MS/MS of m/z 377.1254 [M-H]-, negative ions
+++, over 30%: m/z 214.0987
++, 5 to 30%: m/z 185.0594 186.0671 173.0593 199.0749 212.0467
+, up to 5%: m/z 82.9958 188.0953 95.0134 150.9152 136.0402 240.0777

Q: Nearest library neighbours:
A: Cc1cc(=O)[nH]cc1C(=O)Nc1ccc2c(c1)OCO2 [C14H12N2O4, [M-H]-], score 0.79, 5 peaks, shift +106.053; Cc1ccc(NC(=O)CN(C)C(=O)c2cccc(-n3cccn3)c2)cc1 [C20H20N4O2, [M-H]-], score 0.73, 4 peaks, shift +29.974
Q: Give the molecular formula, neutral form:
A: C20H18N4O4
Q: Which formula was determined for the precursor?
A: C20H17N4O4-
Q: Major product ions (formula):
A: 214.0987 C12H12N3O-, 212.0467 C11H6N3O2-, 199.0749 C11H9N3O-, 186.0671 C10H8N3O-, 185.0594 C10H7N3O-, 173.0593 C9H7N3O-
Q: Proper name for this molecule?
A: 3-(2H-1,3-BENZODIOXOL-5-YL)-1-{11-OXO-6H,7H,8H,9H,11H-PYRIDO[2,1-B]QUINAZOLIN-2-YL}UREA
Q: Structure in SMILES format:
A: O=C(Nc1ccc2c(c1)OCO2)Nc1ccc2nc3n(c(=O)c2c1)CCCC3
Q: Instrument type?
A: Orbitrap ID-X
Q: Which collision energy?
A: NCE 60
